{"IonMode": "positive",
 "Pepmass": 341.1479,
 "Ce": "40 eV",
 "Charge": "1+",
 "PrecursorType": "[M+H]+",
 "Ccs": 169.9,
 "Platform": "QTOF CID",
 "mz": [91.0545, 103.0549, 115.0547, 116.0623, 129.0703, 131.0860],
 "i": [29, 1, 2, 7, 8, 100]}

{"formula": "C17H19F3N2O2", "smiles": "Cc1ccccc1C1(C(=O)N2CC(C(N)=O)C(C(F)(F)F)C2)CC1"}
